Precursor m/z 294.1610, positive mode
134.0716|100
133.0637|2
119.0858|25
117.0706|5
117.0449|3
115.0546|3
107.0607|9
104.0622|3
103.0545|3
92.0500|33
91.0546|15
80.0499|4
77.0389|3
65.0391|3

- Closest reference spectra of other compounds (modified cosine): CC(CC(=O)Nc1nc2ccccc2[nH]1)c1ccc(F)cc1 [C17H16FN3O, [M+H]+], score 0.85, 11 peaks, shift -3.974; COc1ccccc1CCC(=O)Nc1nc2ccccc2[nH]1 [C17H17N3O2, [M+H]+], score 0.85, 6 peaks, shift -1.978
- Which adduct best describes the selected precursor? [M+H]+
- What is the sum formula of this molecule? C18H19N3O
- MS2 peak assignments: 134.0716 C7H8N3+, 119.0858 C9H11+, 91.0546 C7H7+
- Which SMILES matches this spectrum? Cc1ccc(CCC(=O)Nc2nc3ccccc3[nH]2)c(C)c1
- Instrument: Bruker timsTOF Pro 2
- Which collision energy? 60 eV
- Collision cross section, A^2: 167.8
